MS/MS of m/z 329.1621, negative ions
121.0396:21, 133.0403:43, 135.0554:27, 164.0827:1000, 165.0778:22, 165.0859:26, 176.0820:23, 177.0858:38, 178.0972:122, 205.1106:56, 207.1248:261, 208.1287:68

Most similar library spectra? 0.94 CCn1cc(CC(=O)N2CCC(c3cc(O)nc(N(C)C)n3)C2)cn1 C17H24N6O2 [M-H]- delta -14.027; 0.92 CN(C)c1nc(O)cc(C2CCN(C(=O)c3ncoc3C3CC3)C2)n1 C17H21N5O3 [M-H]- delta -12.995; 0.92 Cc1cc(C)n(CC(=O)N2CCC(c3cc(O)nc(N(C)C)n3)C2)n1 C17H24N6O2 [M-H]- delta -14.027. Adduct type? [M-H]-. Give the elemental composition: C17H22N4O3. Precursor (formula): C17H21N4O3-. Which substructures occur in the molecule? amide; pyrrolidine; furan; pyrimidine. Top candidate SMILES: Cc1coc(C)c1C(=O)N1CCC(c2cc(O)nc(N(C)C)n2)C1. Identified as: 2-(dimethylamino)-6-[1-(2,4-dimethylfuran-3-carbonyl)pyrrolidin-3-yl]pyrimidin-4-ol. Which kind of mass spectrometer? Bruker timsTOF Pro 2. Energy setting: 60 eV. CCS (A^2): 198.4.
